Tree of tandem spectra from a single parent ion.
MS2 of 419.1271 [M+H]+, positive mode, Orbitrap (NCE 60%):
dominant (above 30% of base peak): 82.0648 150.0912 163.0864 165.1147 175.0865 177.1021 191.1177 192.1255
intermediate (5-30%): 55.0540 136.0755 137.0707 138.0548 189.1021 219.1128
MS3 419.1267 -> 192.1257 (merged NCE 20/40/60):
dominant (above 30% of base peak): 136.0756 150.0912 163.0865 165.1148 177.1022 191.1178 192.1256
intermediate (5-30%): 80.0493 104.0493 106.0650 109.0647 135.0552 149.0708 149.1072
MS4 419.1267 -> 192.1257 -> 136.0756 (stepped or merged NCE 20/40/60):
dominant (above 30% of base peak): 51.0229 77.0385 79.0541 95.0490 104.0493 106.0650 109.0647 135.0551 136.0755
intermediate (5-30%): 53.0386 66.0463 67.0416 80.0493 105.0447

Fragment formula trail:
C20H23N2O6S+ -(C9H7O5S)-> C11H16N2O+ -(C3H6N)-> C8H10NO+
{"formula": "C20H22N2O6S", "smiles": "c1(S(=O)(=O)Nc2ccc(N3CCCCC3=O)c(OC)c2)ccc2c(c1)OCCO2"}
